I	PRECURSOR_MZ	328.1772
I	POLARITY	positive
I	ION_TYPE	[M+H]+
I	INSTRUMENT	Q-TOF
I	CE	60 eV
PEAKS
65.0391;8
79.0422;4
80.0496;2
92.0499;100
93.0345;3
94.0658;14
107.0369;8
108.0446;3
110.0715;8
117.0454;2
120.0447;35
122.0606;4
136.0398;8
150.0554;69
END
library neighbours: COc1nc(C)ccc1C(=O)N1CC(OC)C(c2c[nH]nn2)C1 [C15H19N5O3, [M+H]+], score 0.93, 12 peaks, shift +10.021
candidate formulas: C17H21N5O2 (+1.2 ppm), C13H29NO6S (-5.0 ppm), C12H27FN3O4P (-7.3 ppm), C15H20F3N5 (+8.7 ppm); 30 CHNOPSFCl formulas within 10 ppm
formula: C17H21N5O2
smiles: COc1nc(C)ccc1C(=O)N1CCC(Nc2cccnn2)CC1
